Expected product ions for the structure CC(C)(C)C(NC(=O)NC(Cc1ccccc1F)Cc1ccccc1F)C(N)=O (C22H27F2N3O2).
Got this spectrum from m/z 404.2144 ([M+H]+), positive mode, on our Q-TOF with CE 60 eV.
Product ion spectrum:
tall, over 30%: 147.119
medium, 5 to 30%: 103.052 [C3H7N2O2+] / 105.033 / 117.068 / 166.024
